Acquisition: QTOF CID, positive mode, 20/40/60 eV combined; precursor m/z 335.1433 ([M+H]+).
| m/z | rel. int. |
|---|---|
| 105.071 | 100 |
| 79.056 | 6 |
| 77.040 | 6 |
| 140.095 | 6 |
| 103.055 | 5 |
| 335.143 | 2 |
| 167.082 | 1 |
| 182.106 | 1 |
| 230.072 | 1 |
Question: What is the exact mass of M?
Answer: 334.1351
Question: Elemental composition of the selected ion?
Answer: C17H23N2O3S+
Question: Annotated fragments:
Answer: 105.071 C8H9+; 79.056 C6H7+; 77.040 C6H5+
Question: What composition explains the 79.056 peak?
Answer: C6H7+
Question: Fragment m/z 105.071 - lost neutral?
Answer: C9H14N2O3S
Question: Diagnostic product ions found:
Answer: 77.040 = phenyl
Question: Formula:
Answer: C17H22N2O3S
Question: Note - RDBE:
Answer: 8
Question: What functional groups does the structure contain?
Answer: amide, benzene ring
Question: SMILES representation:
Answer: C(c1ccc(C)cc1)S(=O)CC(=O)Nc1cc(C(C)(C)C)no1
Question: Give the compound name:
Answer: N-(3-tert-butyl-1,2-oxazol-5-yl)-2-[(4-methylphenyl)methanesulfinyl]acetamide
